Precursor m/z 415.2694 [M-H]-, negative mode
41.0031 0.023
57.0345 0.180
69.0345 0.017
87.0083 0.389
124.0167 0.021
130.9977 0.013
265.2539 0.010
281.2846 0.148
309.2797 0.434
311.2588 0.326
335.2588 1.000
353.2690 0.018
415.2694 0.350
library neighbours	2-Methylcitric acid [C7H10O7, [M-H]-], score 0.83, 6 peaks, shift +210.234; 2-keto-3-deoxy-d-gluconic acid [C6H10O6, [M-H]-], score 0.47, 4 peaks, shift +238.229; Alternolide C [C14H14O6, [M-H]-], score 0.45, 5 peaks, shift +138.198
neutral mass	416.2774
formula	C22H40O7
name	Agaric acid
smiles	CCCCCCCCCCCCCCCCC(C(=O)O)C(O)(CC(=O)O)C(=O)O
reported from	Ischnoderma benzoinum
instrument	Orbitrap ID-X, MSn scans merged into one pseudo-MS2
collision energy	NCE 20/30/40/60 merged
